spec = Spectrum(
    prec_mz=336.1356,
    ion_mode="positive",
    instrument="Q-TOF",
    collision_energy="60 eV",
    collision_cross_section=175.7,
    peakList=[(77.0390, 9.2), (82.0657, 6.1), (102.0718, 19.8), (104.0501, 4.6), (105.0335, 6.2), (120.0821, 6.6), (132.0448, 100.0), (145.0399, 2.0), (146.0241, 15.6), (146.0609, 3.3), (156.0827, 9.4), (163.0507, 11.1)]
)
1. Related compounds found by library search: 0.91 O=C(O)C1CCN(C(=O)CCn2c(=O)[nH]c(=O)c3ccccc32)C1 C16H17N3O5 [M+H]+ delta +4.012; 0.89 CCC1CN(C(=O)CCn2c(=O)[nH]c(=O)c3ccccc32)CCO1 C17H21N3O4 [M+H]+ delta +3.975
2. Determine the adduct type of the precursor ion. [M+H]+
3. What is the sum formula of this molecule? C16H18FN3O4
4. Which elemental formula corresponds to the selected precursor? C16H19FN3O4+
5. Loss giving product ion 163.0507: C8H12FNO2
6. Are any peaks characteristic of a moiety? 77.0390 = phenyl
7. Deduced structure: c1(=O)[nH]c(=O)c2ccccc2n1CCC(=O)N1CC(F)CC1CO
